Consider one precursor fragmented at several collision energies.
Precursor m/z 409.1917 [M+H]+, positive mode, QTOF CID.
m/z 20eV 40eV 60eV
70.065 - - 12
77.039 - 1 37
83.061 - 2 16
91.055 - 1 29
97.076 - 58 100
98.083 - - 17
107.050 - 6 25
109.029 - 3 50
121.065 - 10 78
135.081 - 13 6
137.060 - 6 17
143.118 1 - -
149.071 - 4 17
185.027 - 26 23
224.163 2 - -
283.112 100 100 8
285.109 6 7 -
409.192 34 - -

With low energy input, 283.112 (C13H19N2O3S+) is the prominent product ion; with high energy input, 97.076 (C5H9N2+) is.
1. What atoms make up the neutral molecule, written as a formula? C19H28N4O4S
2. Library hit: 1-[(5-tert-butyl-1,2,4-oxadiazol-3-yl)methyl]-4-(4-ethoxybenzenesulfonyl)piperazine
3. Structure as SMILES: CCOc1ccc(S(=O)(=O)N2CCN(Cc3noc(C(C)(C)C)n3)CC2)cc1
